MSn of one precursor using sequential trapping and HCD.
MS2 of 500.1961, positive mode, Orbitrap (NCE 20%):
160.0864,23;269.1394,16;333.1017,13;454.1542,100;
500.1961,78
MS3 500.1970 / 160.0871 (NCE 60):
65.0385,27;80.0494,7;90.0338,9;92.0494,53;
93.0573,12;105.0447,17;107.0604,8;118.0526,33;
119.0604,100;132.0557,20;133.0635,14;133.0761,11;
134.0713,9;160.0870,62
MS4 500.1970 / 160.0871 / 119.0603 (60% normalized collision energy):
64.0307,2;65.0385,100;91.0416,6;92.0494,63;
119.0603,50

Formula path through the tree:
C24H30N5O5S+, minus C15H20N2O5S gives C9H10N3+, minus C2H3N gives C7H7N2+
Question: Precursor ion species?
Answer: [M+H]+
Question: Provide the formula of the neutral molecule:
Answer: C24H29N5O5S
Question: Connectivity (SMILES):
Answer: CCOC(=O)c1c(C)[nH]c(C)c1S(=O)(=O)N1CCC(C(=O)N2CCn3c2nc2ccccc23)CC1
